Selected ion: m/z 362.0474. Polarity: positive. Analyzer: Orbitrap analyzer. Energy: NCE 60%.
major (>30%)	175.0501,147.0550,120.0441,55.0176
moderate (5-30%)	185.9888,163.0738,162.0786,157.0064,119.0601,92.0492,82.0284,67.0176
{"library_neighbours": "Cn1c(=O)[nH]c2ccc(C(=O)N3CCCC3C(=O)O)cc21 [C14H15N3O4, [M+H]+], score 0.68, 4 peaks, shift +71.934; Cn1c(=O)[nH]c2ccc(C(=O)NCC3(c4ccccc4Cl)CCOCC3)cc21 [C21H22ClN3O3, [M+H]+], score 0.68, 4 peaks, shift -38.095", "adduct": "[M+H]+", "formula": "C12H15N3O6S2", "fragments": "185.9888 C3H8NO4S2+; 175.0501 C9H7N2O2+; 157.0064 C5H5N2O2S+; 147.0550 C8H7N2O+; 119.0601 C7H7N2+; 82.0284 C4H4NO+; 67.0176 C4H3O+; 55.0176 C3H3O+", "groups": "imide; sulfone; sulfonamide; pyridine", "smiles": "CS(=O)(=O)CCNS(=O)(=O)c1ccc(N2C(=O)CCC2=O)nc1"}
